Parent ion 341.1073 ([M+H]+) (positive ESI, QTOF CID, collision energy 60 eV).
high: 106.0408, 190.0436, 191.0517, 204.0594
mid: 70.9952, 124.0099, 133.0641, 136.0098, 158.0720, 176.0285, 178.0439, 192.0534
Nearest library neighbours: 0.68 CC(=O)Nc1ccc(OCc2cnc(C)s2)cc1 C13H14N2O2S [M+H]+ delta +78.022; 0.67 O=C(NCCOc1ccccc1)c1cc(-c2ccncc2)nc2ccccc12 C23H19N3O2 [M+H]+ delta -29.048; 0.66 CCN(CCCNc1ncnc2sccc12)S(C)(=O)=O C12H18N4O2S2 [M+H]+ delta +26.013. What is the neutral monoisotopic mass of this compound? 340.0994. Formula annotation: C17H16N4O2S. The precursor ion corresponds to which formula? C17H17N4O2S+. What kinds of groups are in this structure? amide; benzene ring; thiazole; pyrimidine. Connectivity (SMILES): Cc1nc(-c2ncccn2)sc1C(=O)NCCOc1ccccc1.
